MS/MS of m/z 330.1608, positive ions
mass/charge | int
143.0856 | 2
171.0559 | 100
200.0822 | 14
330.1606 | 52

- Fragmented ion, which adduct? [M+H]+
- Which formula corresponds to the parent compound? C21H19N3O
- Precursor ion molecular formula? C21H20N3O+
- Output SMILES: O=C(c1ccc(-n2cccn2)cc1)N1CC=C(c2ccccc2)CC1
- So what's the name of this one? 4-phenyl-1-[4-(1H-pyrazol-1-yl)benzoyl]-1,2,3,6-tetrahydropyridine
- Instrument: Bruker timsTOF Pro 2
- Energy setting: 20 eV
- CCS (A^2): 186.7
